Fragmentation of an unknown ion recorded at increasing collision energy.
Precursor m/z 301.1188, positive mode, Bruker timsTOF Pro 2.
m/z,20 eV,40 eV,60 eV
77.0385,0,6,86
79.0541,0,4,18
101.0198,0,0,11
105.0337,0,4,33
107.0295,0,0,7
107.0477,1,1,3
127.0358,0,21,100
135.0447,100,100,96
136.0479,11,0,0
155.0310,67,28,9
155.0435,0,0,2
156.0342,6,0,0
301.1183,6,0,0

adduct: [M+H]+
fragments: 135.0447 C8H7O2+, 105.0337 C7H5O+, 79.0541 C6H7+, 77.0385 C6H5+
formula: C16H16N2O4
smiles: O=C(NCc1cccc(O)c1)NCc1ccc2c(c1)OCO2
